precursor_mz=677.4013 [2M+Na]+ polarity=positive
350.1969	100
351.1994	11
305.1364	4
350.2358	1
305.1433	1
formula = C18H25N5O
fragments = 305.1364 C16H18N4NaO+
groups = amide; tertiary amine; benzene ring
name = 5-(dimethylamino)-N-[2-(dimethylamino)-2-(4-methylphenyl)ethyl]pyrazine-2-carboxamide
smiles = Cc1ccc(C(CNC(=O)c2cnc(N(C)C)cn2)N(C)C)cc1
instrument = Bruker timsTOF Pro 2
collision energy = stepped 20/40/60 eV
ccs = 272.1
